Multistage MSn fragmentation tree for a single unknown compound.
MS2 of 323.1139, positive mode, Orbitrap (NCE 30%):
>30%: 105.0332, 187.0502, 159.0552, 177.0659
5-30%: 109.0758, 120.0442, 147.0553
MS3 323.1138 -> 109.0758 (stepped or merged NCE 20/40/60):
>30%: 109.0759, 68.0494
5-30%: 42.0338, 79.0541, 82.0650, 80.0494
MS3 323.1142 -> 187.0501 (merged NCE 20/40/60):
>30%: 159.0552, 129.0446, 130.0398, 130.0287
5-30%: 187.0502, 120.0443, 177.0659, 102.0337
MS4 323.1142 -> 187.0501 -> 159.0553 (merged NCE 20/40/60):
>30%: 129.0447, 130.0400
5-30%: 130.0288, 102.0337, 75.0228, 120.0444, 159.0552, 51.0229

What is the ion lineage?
C17H15N4O3+ -(C11H6N2O3)-> C6H9N2+
C17H15N4O3+ -(C7H8N2O)-> C10H7N2O2+ -(CO)-> C9H7N2O+
What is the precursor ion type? [M+H]+
Chemical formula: C17H14N4O3
Candidate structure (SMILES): O=C(Cn1cnc2ccccc2c1=O)NNC(=O)c1ccccc1
